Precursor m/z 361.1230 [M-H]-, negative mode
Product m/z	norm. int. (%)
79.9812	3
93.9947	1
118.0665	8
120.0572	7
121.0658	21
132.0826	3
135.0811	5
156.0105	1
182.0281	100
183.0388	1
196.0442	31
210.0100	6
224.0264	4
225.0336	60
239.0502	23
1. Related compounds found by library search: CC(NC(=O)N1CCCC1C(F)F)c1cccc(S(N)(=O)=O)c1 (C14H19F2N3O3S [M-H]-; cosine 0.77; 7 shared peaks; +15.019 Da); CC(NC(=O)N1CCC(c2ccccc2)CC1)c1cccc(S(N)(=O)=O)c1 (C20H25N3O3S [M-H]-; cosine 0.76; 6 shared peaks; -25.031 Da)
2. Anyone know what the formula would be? C18H22N2O4S
3. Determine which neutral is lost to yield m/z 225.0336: C9H12O
4. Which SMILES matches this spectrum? COc1cc(CC(=O)NC(C)c2cccc(S(N)(=O)=O)c2)ccc1C
5. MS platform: Bruker timsTOF Pro 2
6. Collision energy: 40 eV
7. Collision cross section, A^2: 185.1
